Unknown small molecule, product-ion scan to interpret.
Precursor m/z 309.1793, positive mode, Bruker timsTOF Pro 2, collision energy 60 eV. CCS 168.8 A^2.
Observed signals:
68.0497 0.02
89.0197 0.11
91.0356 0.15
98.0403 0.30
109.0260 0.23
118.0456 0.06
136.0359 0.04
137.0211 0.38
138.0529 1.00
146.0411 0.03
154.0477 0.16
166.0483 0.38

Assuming [M+H]+, subtracting the adduct gives 309.1793 - 1.0073 = 308.1720 Da for the neutral.
Neutral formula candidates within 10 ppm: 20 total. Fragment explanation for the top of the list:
C14H23F3N2O2 +2.8 ppm, 100%
C12H20N8O2 +3.6 ppm, 80%
C14H26F2N2OS -4.4 ppm, 73%
C12H28N4OS2 +5.1 ppm, 71%
C11H24N4O6 +7.9 ppm, 64%
Annotation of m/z 91.0356 as C4H5F2+ requires C14H23F3N2O2; C12H20N8O2 cannot supply it.
The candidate C14H23F3N2O2 wins on explained fragment intensity; error +2.8 ppm, RDBE 3.
Breaking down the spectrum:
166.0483 C6H7F3NO+, loss of C8H17NO
154.0477 C5H7F3NO+, loss of C9H17NO
138.0529 C5H7F3N+, loss of C9H17NO2
137.0211 C5H4F3O+, loss of C9H20N2O
109.0260 C4H4F3+, loss of C10H20N2O2
91.0356 C4H5F2+, loss of C10H19FN2O2
89.0197 C4H3F2+, loss of C10H21FN2O2
Record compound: (3S,4S)-4-(trifluoromethyl)-1-(3,4,4-trimethylpentanoyl)pyrrolidine-3-carboxamide [C14H23F3N2O2] CC(CC(=O)N1CC(C(N)=O)C(C(F)(F)F)C1)C(C)(C)C
Isomers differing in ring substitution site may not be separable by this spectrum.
